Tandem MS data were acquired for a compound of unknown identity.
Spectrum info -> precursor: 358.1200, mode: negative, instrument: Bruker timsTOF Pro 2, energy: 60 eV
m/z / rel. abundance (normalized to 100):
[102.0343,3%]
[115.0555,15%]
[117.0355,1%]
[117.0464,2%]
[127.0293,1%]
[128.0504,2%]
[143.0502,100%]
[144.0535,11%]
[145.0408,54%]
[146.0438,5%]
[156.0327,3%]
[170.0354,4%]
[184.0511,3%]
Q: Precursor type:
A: [M-H]-
Q: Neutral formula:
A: C21H17N3O3
Q: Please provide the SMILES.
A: O=C(NCCOc1ccc2ccccc2c1)c1n[nH]c(=O)c2ccccc12
Q: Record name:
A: N-[2-(naphthalen-2-yloxy)ethyl]-4-oxo-3,4-dihydrophthalazine-1-carboxamide
